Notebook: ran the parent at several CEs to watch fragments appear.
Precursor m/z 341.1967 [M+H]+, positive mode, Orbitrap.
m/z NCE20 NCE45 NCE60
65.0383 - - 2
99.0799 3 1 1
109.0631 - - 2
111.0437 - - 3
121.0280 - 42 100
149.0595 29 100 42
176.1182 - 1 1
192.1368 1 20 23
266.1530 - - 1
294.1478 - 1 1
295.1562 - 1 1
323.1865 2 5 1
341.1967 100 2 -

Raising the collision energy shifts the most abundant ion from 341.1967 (C19H25N4O2+) to 121.0280 (C7H5O2+).
formula	C19H24N4O2
smiles	CCOc1ccc(C(=O)NCc2ccnc(N3CCCCC3)n2)cc1
